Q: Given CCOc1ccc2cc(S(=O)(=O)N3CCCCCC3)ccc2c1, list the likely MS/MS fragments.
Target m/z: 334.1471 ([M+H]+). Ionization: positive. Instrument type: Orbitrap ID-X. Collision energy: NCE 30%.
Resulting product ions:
98.096 (rel. int. 67) 147.044 (rel. int. 19) 171.080 (rel. int. 100) 187.075 (rel. int. 78) 189.091 (rel. int. 30) 231.046 (rel. int. 9) 235.042 (rel. int. 68)
